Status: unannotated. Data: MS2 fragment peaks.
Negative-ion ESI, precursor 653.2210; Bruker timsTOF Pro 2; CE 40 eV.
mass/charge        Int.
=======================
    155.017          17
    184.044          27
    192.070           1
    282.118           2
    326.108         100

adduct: [2M-H]-
formula: C15H21NO5S
smiles: Cc1c(C(=O)O)cccc1S(=O)(=O)N(C)C1CCC(O)CC1
